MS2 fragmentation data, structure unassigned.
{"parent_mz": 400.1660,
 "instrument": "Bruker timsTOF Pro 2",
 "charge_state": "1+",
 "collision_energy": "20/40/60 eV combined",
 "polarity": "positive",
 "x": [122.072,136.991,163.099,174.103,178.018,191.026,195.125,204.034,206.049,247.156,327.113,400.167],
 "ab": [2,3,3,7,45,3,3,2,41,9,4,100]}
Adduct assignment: [M+H]+. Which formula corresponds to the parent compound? C19H22ClN7O. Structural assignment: Cc1nc(C(=O)N(C)C)nc(N2CCC(Nc3ncc(C#N)cc3Cl)C2)c1C.
